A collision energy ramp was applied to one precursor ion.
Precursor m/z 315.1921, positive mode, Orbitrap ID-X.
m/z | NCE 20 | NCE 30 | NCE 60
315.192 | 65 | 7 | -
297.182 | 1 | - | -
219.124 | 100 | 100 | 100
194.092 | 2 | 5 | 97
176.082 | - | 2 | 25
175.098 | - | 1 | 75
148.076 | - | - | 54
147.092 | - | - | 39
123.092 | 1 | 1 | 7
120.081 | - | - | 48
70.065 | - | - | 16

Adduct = [M+H]+
Fragments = 219.124 C11H15N4O+, 176.082 C9H10N3O+, 175.098 C9H11N4+, 70.065 C4H8N+
Formula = C16H22N6O
Smiles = C1CCCN1c1ccc(C(=O)NCCn2nc(C)cc2C)nn1
